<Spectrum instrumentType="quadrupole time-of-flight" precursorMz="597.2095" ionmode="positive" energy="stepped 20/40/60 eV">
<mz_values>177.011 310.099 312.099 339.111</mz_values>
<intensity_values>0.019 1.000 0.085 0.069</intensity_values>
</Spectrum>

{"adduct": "[2M+Na]+", "formula": "C15H17N3OS", "fragments": "310.099 C15H17N3NaOS+", "groups": "urea, benzene ring, thiazole", "smiles": "Cc1csc(CNC(=O)N2CCc3ccccc3C2)n1"}
